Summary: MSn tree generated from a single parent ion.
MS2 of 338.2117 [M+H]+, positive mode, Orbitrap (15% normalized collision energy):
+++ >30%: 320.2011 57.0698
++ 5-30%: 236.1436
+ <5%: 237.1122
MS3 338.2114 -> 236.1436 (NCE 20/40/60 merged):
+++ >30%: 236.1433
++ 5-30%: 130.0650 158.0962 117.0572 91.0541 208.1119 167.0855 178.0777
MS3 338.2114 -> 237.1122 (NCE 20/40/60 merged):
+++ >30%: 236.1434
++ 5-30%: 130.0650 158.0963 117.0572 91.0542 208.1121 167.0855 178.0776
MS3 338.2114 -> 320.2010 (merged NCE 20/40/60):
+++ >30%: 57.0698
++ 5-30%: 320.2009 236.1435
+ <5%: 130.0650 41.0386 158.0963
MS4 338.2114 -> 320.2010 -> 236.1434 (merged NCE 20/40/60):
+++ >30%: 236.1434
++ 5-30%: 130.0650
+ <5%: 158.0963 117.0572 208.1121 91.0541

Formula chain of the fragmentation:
C22H28NO2+ -(C5H10O2)-> C17H18N+
C22H28NO2+ -(H2O)-> C22H26NO+ -(C5H8O)-> C17H18N+
{"formula": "C22H27NO2", "smiles": "CC(C)(C)C(=O)N1CCCC1C(O)(c1ccccc1)c1ccccc1"}
